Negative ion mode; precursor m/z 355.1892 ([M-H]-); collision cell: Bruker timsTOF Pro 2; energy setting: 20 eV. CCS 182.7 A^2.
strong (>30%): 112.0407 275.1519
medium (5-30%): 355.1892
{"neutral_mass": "356.1961", "formula": "C18H24N6O2", "precursor_ion": "C18H23N6O2-", "fragments": "275.1519 C14H19N4O2-, 112.0407 C5H6NO2-", "smiles": "Cc1c(C2C(C(=O)N(C)Cc3cc[nH]n3)CC(=O)N2C2CC2)cnn1C"}
